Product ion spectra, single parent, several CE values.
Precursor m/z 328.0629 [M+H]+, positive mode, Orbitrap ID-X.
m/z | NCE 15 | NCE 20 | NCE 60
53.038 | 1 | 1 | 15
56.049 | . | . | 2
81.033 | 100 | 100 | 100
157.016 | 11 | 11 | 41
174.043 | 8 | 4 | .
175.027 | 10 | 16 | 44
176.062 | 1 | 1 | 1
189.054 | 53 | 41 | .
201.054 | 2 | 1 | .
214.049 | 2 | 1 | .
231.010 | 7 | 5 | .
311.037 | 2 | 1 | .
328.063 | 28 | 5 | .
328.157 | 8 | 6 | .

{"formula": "C12H14ClN5O2S", "smiles": "Cc1c(Cl)c(C(=O)NNC(=S)NCc2ccco2)nn1C"}
